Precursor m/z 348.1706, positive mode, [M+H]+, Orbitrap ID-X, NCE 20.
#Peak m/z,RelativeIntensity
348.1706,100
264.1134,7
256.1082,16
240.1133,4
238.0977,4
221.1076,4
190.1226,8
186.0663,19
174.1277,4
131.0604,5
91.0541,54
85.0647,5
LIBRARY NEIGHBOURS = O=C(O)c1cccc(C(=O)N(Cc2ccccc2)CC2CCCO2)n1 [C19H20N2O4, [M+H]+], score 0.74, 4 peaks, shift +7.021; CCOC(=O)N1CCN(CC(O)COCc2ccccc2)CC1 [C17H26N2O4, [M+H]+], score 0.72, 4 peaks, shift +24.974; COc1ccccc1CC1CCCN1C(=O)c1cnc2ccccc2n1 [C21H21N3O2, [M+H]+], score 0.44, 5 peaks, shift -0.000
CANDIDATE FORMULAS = C21H21N3O2 (-0.2 ppm), C13H22F5N3O2 (+0.3 ppm), C15H26ClF4NO (-1.7 ppm), C15H27Cl2N5 (-3.0 ppm); 24 CHNOPSFCl formulas within 5 ppm
FORMULA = C21H21N3O2
NEUTRAL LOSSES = C7H8 (toluene) to 256.1082
DIAGNOSTIC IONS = 91.0541 = benzyl/tropylium
SMILES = O=C(c1nccc2cccnc12)N(Cc1ccccc1)CC1CCCO1
